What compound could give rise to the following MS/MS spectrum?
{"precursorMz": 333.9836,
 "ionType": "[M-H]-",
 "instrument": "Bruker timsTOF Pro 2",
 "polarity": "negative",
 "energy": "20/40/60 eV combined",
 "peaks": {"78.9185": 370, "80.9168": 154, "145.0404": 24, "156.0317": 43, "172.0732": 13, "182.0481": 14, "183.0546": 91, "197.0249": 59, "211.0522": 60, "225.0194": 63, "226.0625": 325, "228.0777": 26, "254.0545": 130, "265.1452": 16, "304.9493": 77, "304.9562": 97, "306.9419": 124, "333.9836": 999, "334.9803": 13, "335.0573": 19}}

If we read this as [M-H]-, the neutral should be 333.9836 + 1.0073 = 334.9909 Da.
The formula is C13H10BrN3O3 (+1.0 ppm, RDBE 10).
Main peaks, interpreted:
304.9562 C12H6BrN2O3-, loss of CH3N
226.0625 C12H8N3O2-, loss of CHBrO
225.0194 C11H3N3O3-, loss of C2H6Br
78.9185 Br-, loss of C13H9N3O3; bromide
Fragment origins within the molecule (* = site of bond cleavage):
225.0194 *c1cc(-c2nc(-c3ccc(*)o3)no2)cc(=O)[nH]1
So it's CCc1cc(-c2nc(-c3ccc(Br)o3)no2)cc(=O)[nH]1, which fits C13H10BrN3O3.
